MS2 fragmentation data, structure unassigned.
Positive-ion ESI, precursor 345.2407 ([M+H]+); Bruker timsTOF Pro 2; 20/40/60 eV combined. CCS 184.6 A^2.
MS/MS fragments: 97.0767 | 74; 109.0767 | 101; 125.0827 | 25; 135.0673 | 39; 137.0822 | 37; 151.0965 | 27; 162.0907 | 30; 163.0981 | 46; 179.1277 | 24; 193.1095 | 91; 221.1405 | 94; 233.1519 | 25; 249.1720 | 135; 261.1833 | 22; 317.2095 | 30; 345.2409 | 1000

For [M+H]+ the neutral molecule weighs 345.2407 - 1.0073 = 344.2334.
Formula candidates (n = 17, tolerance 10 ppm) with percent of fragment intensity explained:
C15H29FN6O2 -0.5 ppm, 25%
C10H30ClFN10 +2.0 ppm, 48%
C18H28N6O +2.8 ppm, 89%
C18H36N2S2 +4.2 ppm, 54%
Peak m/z 163.0981 is consistent with C8H11N4+, a subformula of C18H28N6O but not of C18H36N2S2.
C18H28N6O (+2.8 ppm, RDBE 8) gives the best fit to the product ions.
Annotated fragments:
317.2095 C16H25N6O+, loss of ethylene (C2H4)
249.1720 C13H21N4O+, loss of C5H8N2
221.1405 C11H17N4O+, loss of C7H12N2
193.1095 C9H13N4O+, loss of C9H16N2
163.0981 C8H11N4+, loss of C10H18N2O
137.0822 C6H9N4+, loss of C12H20N2O
135.0673 C6H7N4+, loss of C12H22N2O
109.0767 C6H9N2+, loss of C12H20N4O
97.0767 C5H9N2+, loss of C13H20N4O
Each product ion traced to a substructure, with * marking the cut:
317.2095 *n1c(Cn2nc(C)cc2C)nnc1N1CC2(CCC2)OCC1C
249.1720 *Cc1nnc(N2CC3(CCC3)OCC2C)n1CC
109.0767 *Cn1nc(C)cc1C
97.0767 *n1nc(C)cc1C
Structure: n1nc(Cn2nc(C)cc2C)n(CC)c1N1CC2(CCC2)OCC1C (C18H28N6O).
